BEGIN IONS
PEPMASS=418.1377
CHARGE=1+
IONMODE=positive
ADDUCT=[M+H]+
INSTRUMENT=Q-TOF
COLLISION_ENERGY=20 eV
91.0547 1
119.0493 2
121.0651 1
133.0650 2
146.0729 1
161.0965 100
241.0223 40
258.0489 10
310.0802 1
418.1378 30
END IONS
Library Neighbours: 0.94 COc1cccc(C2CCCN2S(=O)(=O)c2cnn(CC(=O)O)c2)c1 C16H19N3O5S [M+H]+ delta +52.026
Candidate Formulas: C12H20F4N7O3P (+0.7 ppm), C21H18F3N3O3 (+1.0 ppm), C16H19N9O3S (-6.6 ppm); 178 CHNOPSFCl formulas within 10 ppm
Formula: C21H18F3N3O3
Precursor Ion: C21H19F3N3O3+
Smiles: N(CC1(c2ccccc2OC)CC1)C(=O)c1cccc(-c2noc(C(F)(F)F)n2)c1
Name: N-{[1-(2-methoxyphenyl)cyclopropyl]methyl}-3-[5-(trifluoromethyl)-1,2,4-oxadiazol-3-yl]benzamide
